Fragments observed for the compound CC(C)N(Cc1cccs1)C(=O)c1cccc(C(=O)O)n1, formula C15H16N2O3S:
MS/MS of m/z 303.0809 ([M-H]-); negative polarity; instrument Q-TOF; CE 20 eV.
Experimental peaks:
# STRONG [30-100%]
188.018,259.092 [C14H15N2OS-],303.081 [C15H15N2O3S-]
# MEDIUM [5-30%]
105.022 [C6H3NO-],160.023,163.088 [C9H11N2O-],174.038,216.037 [C11H8N2OS-]
Ion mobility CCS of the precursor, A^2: 173.2
